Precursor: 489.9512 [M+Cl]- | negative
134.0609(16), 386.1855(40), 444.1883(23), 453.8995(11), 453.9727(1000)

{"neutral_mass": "454.9818", "formula": "C16H11Cl3F3N3O3", "class": "Azoles / Pyrazoles", "groups": "ester; amide; benzene ring; pyrazole; trifluoromethyl", "name": "Pyr3", "smiles": "FC(F)(F)c1c(C(=O)OCC)cnn1-c1ccc(NC(=O)C(Cl)=C(Cl)Cl)cc1", "instrument": "Orbitrap ID-X", "collision_energy": "merged NCE 15/20/60"}
